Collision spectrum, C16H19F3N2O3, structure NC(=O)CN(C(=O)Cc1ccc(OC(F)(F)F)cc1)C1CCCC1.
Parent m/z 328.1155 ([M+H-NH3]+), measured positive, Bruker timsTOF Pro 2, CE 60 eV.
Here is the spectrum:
# m/z (Th),int %,label
68.995,20,CF3+
69.070,11,C5H9+
83.029,5,
98.097,9,C6H12N+
109.046,47,
175.038,100,C8H6F3O+
